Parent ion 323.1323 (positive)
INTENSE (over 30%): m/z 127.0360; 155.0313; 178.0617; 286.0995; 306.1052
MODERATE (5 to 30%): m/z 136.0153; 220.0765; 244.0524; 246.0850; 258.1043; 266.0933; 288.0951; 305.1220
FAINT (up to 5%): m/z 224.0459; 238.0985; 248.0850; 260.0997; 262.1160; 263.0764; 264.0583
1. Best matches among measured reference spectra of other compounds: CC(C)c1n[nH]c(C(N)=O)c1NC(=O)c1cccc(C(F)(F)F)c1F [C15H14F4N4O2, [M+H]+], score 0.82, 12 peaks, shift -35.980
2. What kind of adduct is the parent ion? [M+H]+
3. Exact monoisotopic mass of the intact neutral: 322.1241
4. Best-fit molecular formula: C15H16F2N4O2
5. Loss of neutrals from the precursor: H3N (ammonia) to 306.1052
6. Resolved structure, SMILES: CC(C)c1n[nH]c(C(N)=O)c1NC(=O)c1cccc(C(F)F)c1
7. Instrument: Bruker timsTOF Pro 2
8. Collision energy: 40 eV
9. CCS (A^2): 173.0
